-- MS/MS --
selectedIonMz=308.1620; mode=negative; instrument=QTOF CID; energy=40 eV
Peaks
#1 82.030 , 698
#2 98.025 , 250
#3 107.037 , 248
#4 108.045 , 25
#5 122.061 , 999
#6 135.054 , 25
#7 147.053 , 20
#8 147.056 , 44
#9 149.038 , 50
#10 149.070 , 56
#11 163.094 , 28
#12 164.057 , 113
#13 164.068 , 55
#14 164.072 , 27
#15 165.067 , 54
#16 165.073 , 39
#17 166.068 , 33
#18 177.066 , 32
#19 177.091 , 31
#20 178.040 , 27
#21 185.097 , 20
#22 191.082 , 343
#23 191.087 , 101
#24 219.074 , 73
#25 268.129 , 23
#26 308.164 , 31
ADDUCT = [M-H]-
FORMULA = C15H23N3O4
RDBE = 6
SMILES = Cc1onc(C2CC2)c1C(=O)NC(CO)CN1CCOCC1
